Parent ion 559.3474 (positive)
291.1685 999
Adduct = [2M+Na]+
Neutral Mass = 268.1787
Formula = C14H24N2O3
Fragments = 291.1685 C14H24N2NaO3+
Instrument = Bruker timsTOF Pro 2
Collision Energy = 20/40/60 eV combined
Ccs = 240.5
